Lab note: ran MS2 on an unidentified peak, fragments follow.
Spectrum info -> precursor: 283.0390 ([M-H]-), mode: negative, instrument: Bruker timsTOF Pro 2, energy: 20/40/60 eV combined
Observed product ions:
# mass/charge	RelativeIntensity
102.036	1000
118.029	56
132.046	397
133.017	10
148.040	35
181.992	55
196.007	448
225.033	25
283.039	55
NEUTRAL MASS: 284.0467
PRECURSOR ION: C11H11N2O5S-
FRAGMENTS: 196.007 C8H6NO3S-; 132.046 C8H6NO-; 102.036 C7H4N-
FORMULA: C11H12N2O5S
GROUPS: carboxylic acid, methoxy, nitrile, sulfonamide, benzene ring
NAME: 2-(N-methyl-4-cyano-2-methoxybenzenesulfonamido)acetic acid
SMILES: COc1cc(C#N)ccc1S(=O)(=O)N(C)CC(=O)O
